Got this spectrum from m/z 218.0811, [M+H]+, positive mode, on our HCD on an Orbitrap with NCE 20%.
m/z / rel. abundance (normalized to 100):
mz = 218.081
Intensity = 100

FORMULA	C12H11NO3
